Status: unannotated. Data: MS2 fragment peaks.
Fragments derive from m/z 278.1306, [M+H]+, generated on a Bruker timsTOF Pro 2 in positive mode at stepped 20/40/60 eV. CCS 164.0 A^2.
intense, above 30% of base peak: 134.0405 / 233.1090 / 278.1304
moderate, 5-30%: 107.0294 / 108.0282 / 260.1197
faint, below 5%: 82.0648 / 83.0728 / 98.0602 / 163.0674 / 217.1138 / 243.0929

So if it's [M+H]+, the molecule itself is 278.1306 - 1.0073 = 277.1233 Da.
Exam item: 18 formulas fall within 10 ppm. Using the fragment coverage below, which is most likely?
C15H20NO2P +0.6 ppm, 33%
C14H16FN3O2 +2.4 ppm, 95%
C7H13F2N9O +8.0 ppm, 70%
Discriminating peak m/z 217.1138: C14H16FN3O2 explains as C13H14FN2+; C7H13F2N9O has no candidate.
Best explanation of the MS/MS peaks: C14H16FN3O2 (+2.4 ppm, RDBE 8).
What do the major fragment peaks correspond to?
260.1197 C14H15FN3O+, loss of water (H2O)
243.0929 C14H12FN2O+, loss of H5NO
233.1090 C13H14FN2O+, loss of formamide (or NH3 + CO) (CH3NO)
134.0405 C8H5FN+, loss of C6H12N2O2
107.0294 C7H4F+, loss of C7H13N3O2
For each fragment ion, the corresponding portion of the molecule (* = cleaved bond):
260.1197 *C1(C(N)=O)CCCN(Cc2cc(C#N)ccc2F)C1
243.0929 *C(=O)C1(*)CCCN(Cc2cc(C#N)ccc2F)C1
233.1090 *C1(O)CCCN(Cc2cc(C#N)ccc2F)C1
134.0405 *Cc1cc(C#N)ccc1F
This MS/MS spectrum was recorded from N#Cc1ccc(F)c(CN2CCCC(O)(C(N)=O)C2)c1, which has the formula C14H16FN3O2.
Note: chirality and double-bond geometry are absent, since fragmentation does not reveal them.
